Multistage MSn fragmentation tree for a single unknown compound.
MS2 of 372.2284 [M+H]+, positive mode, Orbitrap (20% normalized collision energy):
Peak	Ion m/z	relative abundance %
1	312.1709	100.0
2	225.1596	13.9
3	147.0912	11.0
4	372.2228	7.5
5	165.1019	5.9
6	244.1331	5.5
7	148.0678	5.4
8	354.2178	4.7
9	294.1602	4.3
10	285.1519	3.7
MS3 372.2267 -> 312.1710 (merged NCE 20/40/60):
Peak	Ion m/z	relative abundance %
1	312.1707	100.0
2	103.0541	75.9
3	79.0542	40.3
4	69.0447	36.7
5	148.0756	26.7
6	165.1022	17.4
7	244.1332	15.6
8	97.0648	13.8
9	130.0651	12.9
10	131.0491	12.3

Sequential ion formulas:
C21H30N3O3+ -(C3H8O)-> C18H22N3O2+
Question: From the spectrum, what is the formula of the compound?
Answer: C21H29N3O3
Question: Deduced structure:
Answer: CC(C)OCc1ccccc1CC(=O)NC1CC(Cn2cccn2)CC1O
